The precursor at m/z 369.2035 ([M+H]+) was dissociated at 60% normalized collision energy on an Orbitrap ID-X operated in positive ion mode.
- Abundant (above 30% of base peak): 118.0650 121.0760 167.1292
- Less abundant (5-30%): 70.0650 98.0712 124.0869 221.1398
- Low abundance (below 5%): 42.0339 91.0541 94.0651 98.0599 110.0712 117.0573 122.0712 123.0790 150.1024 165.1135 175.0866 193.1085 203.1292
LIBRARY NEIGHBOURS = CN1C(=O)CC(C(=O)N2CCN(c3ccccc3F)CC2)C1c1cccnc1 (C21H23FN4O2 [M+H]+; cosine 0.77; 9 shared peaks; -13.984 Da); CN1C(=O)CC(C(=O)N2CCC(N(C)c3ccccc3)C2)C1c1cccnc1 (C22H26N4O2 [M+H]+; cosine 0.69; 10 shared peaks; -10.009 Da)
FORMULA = C19H24N6O2
SMILES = CN1C(=O)CC(C(=O)N2CCN(c3nccn3C)CC2)C1c1cccnc1
